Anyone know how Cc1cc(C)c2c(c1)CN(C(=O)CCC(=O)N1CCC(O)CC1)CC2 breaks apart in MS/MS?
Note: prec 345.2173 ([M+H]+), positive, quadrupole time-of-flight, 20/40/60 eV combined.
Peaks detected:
{84.081, 6} "C5H10N+"
{105.071, 3} "C8H9+"
{128.069, 3}
{130.078, 6} "C10H10+"
{133.102, 3} "C10H13+"
{145.102, 25} "C11H13+"
{156.103, 12} "C8H14NO2+"
{160.113, 3} "C11H14N+"
{162.129, 5} "C11H16N+"
{170.097, 2} "C12H12N+"
{184.098, 100} "C9H14NO3+"
{188.108, 3} "C12H14NO+"
{216.139, 3} "C14H18NO+"
{226.124, 5} "C15H16NO+"
{244.134, 96} "C15H18NO2+"
{345.218, 4} "C20H29N2O3+"
Collision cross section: 193.4
